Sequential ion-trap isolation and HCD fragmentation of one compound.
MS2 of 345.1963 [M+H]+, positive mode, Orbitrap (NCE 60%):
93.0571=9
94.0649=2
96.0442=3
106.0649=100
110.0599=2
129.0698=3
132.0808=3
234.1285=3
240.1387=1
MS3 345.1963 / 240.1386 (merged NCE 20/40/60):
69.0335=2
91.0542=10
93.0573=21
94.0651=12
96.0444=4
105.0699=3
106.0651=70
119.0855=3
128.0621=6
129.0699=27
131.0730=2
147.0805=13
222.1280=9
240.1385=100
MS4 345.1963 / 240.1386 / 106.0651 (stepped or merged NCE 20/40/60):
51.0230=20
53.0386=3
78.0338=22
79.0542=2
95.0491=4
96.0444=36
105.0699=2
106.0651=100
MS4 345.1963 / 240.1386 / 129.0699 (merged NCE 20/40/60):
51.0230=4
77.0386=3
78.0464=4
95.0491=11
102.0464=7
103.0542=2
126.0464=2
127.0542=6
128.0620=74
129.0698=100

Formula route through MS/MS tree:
C23H25N2O+, minus C7H7N gives C16H18NO+, minus C9H10O gives C7H8N+
C23H25N2O+, minus C7H7N gives C16H18NO+, minus C6H9NO gives C10H9+
{"formula": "C23H24N2O", "smiles": "CC(CCc1ccccn1)(CCc1ccccn1)C(=O)c1ccccc1"}
